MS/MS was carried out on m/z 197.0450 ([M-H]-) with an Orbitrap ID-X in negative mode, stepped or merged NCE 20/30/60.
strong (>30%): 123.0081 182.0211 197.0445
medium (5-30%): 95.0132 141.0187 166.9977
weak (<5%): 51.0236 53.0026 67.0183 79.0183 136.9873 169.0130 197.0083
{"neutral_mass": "198.0528", "precursor_ion": "C9H9O5-", "fragments": "182.0211 C8H6O5-, 166.9977 C7H3O5-, 123.0081 C6H3O3-", "neutral_losses": "CH3 (a methyl radical) to 182.0211, C3H6O2 (C3H6O2 (methyl acetate or propionic acid)) to 123.0081", "formula": "C9H10O5", "rdbe": "5", "class": "Benzenoids > Benzene and substituted derivatives", "np_class": "Shikimates and Phenylpropanoids / Phenolic acids (C6-C1) / Simple phenolic acids", "groups": "ester; phenol; methoxy; benzene ring", "smiles": "COC(=O)c1cc(O)c(O)c(OC)c1", "name": "m3OMG", "reported_from": "Crinodendron hookerianum, Acer rubrum"}
